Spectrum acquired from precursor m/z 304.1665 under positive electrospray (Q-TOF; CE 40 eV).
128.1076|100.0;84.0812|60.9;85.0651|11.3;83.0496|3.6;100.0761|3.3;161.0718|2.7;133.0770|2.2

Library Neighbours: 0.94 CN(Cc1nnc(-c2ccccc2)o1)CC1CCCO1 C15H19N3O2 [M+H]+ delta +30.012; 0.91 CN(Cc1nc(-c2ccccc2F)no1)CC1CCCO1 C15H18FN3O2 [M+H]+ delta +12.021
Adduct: [M+H]+
Candidate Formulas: C16H21N3O3 (+3.1 ppm), C13H25ClF3NO (+5.1 ppm), C14H18FN7 (-5.1 ppm), C16H21F4N (-5.9 ppm), C16H24ClF2N (+8.9 ppm); 21 CHNOPSFCl formulas within 10 ppm
Formula: C16H21N3O3
Fragments: 128.1076 C7H14NO+; 100.0761 C5H10NO+; 85.0651 C5H9O+; 84.0812 C5H10N+; 83.0496 C5H7O+
Groups: amide; lactam; tertiary amine; benzene ring
Smiles: CN(CC(=O)N1CC(=O)Nc2ccccc21)CC1CCCO1
Name: 4-{2-[methyl({[(2S)-oxolan-2-yl]methyl})amino]acetyl}-1,2,3,4-tetrahydroquinoxalin-2-one
